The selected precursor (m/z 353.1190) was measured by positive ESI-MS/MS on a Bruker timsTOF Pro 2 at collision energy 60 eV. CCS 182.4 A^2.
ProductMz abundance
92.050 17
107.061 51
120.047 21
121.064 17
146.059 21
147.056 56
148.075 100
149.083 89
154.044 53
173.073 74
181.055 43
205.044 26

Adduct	[M+H]+
Formula	C17H16N6OS
Rdbe	13
Smiles	Cc1cc(C)n2nc(SC(C)c3nc4ccccc4c(=O)[nH]3)nc2n1
Name	2-[1-({5,7-dimethyl-[1,2,4]triazolo[1,5-a]pyrimidin-2-yl}sulfanyl)ethyl]-3,4-dihydroquinazolin-4-one
